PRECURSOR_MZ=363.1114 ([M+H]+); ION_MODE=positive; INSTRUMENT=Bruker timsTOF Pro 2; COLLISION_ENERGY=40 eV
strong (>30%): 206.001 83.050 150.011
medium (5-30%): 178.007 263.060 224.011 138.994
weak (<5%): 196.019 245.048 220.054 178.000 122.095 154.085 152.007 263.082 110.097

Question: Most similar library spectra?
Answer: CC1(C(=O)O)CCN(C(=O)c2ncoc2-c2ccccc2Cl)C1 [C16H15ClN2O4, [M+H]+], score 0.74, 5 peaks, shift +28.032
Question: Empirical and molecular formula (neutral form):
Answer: C18H19ClN2O4
Question: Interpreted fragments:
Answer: 206.001 C10H5ClNO2+, 150.011 C8H5ClN+, 83.050 C5H7O+
Question: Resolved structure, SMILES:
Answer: CC1CN(C(=O)c2coc(-c3ccccc3Cl)n2)CC2(CCOC2)O1
